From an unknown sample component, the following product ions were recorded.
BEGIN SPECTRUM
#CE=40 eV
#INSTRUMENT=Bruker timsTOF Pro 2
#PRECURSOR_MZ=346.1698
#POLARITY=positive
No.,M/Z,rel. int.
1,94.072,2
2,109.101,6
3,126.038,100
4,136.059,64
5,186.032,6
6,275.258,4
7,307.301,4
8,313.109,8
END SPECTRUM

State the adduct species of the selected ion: [M+H]+. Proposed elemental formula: C17H23N5OS. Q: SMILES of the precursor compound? CCc1nc(CN2CCN(C(=O)Nc3ccncc3C)CC2)cs1.
